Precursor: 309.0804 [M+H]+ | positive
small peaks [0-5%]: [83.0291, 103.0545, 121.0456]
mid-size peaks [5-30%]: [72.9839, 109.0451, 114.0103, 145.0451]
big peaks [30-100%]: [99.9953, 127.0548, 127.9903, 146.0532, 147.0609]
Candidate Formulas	C15H14ClFN2O2 (+1.1 ppm), C7H18ClFN4O4S (+3.2 ppm), C10H15Cl2FN6 (+3.9 ppm), C7H12F4N4O5 (-4.1 ppm); 68 CHNOPSFCl formulas within 10 ppm
Formula	C15H14ClFN2O2
Groups	amide, alcohol, benzene ring, pyrrolidine, aryl fluoride, aryl chloride
Smiles	c1(F)cccc(C2CC(O)CN2C(=O)c2cc(Cl)c[nH]2)c1
Instrument	Bruker timsTOF Pro 2
Collision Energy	60 eV
Ccs	168.7
